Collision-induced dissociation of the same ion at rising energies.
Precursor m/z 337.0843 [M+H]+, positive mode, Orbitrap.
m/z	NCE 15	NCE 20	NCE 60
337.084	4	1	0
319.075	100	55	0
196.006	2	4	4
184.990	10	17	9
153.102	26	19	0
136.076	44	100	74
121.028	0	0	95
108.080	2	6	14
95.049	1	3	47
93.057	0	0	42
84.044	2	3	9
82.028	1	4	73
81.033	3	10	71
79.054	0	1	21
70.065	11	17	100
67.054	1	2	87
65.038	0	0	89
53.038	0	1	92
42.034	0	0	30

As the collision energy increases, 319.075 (C15H15N2O4S+) gives way to 70.065 (C4H8N+) as the dominant ion.
1. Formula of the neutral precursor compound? C15H16N2O5S
2. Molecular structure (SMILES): Cc1cc(C2CCCN2S(=O)(=O)c2ccccc2C(=O)O)on1
